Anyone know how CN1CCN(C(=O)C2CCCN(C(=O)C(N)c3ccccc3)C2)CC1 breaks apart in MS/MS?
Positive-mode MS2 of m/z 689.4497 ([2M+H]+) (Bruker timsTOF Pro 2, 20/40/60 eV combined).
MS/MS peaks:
{"data": [[106.0656, 4, "C7H8N+"], [212.1767, 22, "C11H22N3O+"], [300.2079, 26, "C18H26N3O+"], [328.2002, 13, "C19H26N3O2+"], [345.2284, 100, "C19H29N4O2+"]]}
